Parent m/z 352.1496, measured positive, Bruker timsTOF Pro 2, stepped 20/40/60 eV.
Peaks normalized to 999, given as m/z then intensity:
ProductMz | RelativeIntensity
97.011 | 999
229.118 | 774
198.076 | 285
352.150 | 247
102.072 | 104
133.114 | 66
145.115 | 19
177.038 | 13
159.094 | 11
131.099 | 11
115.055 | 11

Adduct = [M+H]+
Neutral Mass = 351.1417
Formula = C17H22FN3O2S
Smiles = CN(CC1CC(F)CN1Cc1cccs1)C(=O)NCc1ccoc1
